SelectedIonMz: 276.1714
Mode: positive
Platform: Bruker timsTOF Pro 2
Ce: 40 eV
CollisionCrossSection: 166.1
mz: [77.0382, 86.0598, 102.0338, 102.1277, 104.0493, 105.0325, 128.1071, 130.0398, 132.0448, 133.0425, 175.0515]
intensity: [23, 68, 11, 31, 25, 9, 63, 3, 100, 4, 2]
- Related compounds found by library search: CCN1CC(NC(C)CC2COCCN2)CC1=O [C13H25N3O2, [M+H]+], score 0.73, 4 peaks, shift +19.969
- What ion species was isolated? [M+H]+
- Top-ranked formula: C15H21N3O2
- Which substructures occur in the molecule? urea, benzene ring
- What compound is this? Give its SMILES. CCCN(CCC)C(=O)NCc1noc2ccccc12
